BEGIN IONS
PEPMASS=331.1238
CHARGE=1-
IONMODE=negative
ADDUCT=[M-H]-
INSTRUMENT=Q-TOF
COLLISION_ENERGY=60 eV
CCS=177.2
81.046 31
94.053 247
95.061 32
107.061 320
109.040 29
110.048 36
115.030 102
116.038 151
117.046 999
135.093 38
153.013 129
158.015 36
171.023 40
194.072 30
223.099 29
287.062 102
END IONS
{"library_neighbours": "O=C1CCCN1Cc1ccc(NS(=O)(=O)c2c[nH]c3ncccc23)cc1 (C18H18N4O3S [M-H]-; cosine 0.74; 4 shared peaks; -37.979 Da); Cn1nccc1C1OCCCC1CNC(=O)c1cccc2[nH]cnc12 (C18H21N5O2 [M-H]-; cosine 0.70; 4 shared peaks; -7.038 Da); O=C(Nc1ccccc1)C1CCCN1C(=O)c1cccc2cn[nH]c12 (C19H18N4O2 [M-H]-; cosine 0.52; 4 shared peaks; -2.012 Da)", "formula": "C16H20N4O2S", "fragments": "287.062 C13H11N4O2S-, 171.023 C6H7N2O2S-, 153.013 C6H5N2OS-, 117.046 C7H5N2-, 116.038 C7H4N2-, 115.030 C7H3N2-, 107.061 C6H7N2-, 94.053 C5H6N2-", "name": "N-(2-cyanophenyl)-3,5-dimethyl-1-(2-methylpropyl)-1H-pyrazole-4-sulfonamide", "smiles": "Cc1nn(CC(C)C)c(C)c1S(=O)(=O)Nc1ccccc1C#N"}
